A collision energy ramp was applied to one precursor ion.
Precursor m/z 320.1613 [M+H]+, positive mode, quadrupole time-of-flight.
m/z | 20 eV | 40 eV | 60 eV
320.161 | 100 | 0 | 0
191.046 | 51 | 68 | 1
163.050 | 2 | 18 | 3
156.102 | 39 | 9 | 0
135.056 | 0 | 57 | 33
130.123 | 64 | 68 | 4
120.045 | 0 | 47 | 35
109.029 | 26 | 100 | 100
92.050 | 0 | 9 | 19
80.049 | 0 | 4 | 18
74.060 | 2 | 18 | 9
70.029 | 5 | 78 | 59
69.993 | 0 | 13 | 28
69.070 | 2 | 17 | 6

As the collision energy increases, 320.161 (C16H22N3O4+) gives way to 109.029 (C6H5O2+) as the dominant ion.
Dominant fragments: 191.046 C9H7N2O3+; 163.050 C8H7N2O2+; 156.102 C8H14NO2+; 135.056 C7H7N2O+; 130.123 C7H16NO+; 120.045 C7H6NO+; 109.029 C6H5O2+; 92.050 C6H6N+. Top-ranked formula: C16H21N3O4. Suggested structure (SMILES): CCCC1CN(C(=O)Nc2cc(-c3ccoc3C)on2)CCO1.
